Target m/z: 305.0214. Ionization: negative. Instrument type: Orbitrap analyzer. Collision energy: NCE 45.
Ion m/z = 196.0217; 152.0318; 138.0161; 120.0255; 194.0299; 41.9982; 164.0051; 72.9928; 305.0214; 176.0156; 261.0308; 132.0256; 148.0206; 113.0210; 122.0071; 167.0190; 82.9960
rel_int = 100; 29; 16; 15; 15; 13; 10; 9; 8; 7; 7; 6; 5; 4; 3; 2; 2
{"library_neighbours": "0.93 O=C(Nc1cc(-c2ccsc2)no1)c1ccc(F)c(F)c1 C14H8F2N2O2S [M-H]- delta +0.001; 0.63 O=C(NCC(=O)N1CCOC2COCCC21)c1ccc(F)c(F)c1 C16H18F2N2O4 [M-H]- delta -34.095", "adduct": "[M-H]-", "formula": "C14H8F2N2O2S", "fragments": "194.0299 C9H4F2N2O-; 138.0161 C7H2F2N-; 120.0255 C7H3FN-", "diagnostic_ions": "41.9982 = cyanate", "smiles": "O=C(Nc1cc(-c2cccs2)no1)c1cc(F)cc(F)c1", "name": "3,5-DIFLUORO-N-[3-(THIOPHEN-2-YL)-1,2-OXAZOL-5-YL]BENZAMIDE"}
